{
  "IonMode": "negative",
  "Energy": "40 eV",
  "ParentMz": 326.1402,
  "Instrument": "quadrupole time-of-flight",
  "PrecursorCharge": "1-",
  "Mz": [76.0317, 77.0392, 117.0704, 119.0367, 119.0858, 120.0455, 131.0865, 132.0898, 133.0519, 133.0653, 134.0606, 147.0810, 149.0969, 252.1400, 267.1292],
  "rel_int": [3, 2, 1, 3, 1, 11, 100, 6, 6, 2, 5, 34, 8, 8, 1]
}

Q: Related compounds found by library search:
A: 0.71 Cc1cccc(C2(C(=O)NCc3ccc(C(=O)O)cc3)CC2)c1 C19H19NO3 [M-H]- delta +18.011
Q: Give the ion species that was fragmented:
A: [M-H]-
Q: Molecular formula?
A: C19H21NO4
Q: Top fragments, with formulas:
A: 147.0810 C10H11O-; 131.0865 C10H11-; 120.0455 C7H6NO-
Q: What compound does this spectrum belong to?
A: 4-{[2-(4-methoxyphenyl)-2-methylpropyl]carbamoyl}benzoic acid
Q: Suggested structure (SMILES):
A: COc1ccc(C(C)(C)CNC(=O)c2ccc(C(=O)O)cc2)cc1
